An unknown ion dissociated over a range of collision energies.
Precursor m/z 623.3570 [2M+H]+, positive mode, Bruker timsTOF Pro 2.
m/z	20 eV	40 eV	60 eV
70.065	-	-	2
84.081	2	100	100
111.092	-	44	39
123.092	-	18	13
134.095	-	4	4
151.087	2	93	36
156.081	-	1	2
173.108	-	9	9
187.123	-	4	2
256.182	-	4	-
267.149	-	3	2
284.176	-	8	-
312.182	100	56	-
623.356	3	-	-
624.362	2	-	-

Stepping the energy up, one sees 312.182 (C17H22N5O+) lose its lead to 84.081 (C5H10N+).
Determine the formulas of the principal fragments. 312.182 C17H22N5O+, 84.081 C5H10N+
Based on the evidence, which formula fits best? C17H21N5O
Predicted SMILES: CC1Cc2ccccc2N1C(=O)c1cn(CC2CCCN2)nn1
